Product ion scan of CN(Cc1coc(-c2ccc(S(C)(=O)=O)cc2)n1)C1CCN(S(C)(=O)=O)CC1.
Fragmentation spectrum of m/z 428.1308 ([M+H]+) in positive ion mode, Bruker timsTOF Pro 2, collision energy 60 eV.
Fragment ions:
78.9862 63
84.0819 201
102.0472 49
103.0548 65
108.0123 21
129.0582 494
130.0660 999
144.0817 41
181.0329 34
208.0440 28
CCS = 207.3
